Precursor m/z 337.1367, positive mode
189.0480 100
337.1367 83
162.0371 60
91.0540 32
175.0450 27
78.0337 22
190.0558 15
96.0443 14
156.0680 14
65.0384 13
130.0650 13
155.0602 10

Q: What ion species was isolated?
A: [M+H]+
Q: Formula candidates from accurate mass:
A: C10H18F2N8OS (+0.6 ppm), C20H20N2OS (-0.6 ppm), C14H25ClF4S (-2.2 ppm), C9H22F2N4O5S (+4.5 ppm), C9H23ClF2N6OS (-4.9 ppm); 31 CHNOPSFCl formulas within 5 ppm
Q: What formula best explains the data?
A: C20H20N2OS
Q: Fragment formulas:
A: 189.0480 C10H9N2S+; 175.0450 C10H9NS+; 162.0371 C9H8NS+; 91.0540 C7H7+; 78.0337 C5H4N+
Q: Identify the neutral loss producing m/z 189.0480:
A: C10H12O
Q: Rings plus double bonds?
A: 12
Q: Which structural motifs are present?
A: amide, benzene ring, pyridine, thiophene
Q: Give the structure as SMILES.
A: CCC(C(=O)NCc1ccnc(-c2cccs2)c1)c1ccccc1
Q: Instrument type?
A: Orbitrap ID-X, MSn scans merged into one pseudo-MS2
Q: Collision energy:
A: stepped or merged NCE 20/40/60
